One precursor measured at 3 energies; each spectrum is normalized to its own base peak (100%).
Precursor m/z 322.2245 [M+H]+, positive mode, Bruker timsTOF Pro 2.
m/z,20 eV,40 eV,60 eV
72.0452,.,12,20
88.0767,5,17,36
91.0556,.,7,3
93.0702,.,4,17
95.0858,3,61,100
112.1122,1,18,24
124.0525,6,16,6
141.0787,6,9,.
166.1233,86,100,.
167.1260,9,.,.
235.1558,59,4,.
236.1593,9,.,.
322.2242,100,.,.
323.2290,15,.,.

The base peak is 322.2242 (C16H28N5O2+) when the collision energy is low and 95.0858 (C7H11+) when it is high.
{"fragments": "235.1558 C12H19N4O+; 166.1233 C10H16NO+; 112.1122 C7H14N+; 95.0858 C7H11+; 93.0702 C7H9+; 88.0767 C4H10NO+; 72.0452 C3H6NO+", "formula": "C16H27N5O2", "smiles": "N(CC1(N2CCOCC2)CCCCC1)C(=O)CCn1cncn1", "name": "N-{[1-(morpholin-4-yl)cyclohexyl]methyl}-3-(1H-1,2,4-triazol-1-yl)propanamide"}
